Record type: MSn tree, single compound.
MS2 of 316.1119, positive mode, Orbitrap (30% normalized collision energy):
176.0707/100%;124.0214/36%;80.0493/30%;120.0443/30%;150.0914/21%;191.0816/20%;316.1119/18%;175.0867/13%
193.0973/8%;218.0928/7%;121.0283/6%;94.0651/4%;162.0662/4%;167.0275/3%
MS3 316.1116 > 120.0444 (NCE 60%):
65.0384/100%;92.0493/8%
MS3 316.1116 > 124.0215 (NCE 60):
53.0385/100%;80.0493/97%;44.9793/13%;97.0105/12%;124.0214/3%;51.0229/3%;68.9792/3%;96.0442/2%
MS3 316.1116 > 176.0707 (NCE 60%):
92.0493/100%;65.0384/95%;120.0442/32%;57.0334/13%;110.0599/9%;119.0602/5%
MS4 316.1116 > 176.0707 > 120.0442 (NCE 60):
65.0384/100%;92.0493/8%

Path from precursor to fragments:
C16H18N3O2S+ -(C9H12N2OS)-> C7H6NO+
C16H18N3O2S+ -(C10H12N2O2)-> C6H6NS+
C16H18N3O2S+ -(C6H8N2S)-> C10H10NO2+ -(C3H4O)-> C7H6NO+
- Ion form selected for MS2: [M+H]+
- What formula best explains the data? C16H17N3O2S
- Connectivity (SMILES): CCC(=O)Nc1ccc(C(=O)NN=Cc2sccc2C)cc1
- What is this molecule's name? N-[4-({2-[(3-methyl-2-thienyl)methylene]hydrazino}carbonyl)phenyl]propanamide
